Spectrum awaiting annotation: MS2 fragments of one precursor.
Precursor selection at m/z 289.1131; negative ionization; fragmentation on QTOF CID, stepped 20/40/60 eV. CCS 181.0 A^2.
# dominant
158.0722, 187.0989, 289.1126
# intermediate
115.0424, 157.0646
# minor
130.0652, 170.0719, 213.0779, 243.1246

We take [M-H]-, so the intact neutral weighs 289.1131 + 1.0073 = 290.1204 Da.
formula_candidates=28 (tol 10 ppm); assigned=C14H18N4OS; error=+0.8 ppm; rdbe=8
Annotated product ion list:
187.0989 C10H11N4-, loss of C4H6OS
170.0719 C10H8N3-, loss of C4H9NOS
158.0722 C9H8N3-, loss of C5H9NOS
Proposed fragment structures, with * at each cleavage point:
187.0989 *NCCc1nc(-c2ccccc2)n[nH]1
170.0719 *CCc1nc(-c2ccccc2)n[nH]1
158.0722 *Cc1nc(-c2ccccc2)n[nH]1
It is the C14H18N4OS compound drawn as CSC(C)C(=O)NCCc1nc(-c2ccccc2)n[nH]1.
